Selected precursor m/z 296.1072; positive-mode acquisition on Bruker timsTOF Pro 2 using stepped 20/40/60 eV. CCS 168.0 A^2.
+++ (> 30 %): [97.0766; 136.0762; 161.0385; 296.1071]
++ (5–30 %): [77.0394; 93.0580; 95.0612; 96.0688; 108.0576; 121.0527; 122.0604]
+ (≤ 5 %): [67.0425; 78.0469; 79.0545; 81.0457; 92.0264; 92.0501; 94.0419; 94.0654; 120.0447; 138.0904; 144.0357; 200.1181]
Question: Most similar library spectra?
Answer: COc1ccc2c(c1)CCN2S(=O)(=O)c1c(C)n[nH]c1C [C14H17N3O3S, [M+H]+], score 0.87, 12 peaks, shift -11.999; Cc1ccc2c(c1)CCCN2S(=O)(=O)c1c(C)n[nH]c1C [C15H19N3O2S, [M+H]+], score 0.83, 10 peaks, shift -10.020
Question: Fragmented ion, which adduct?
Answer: [M+H]+
Question: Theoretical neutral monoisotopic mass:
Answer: 295.0991
Question: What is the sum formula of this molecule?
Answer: C13H17N3O3S
Question: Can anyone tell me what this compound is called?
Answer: N-(4-methoxyphenyl)-N,3,5-trimethyl-1H-pyrazole-4-sulfonamide
Question: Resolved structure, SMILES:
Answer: COc1ccc(N(C)S(=O)(=O)c2c(C)n[nH]c2C)cc1
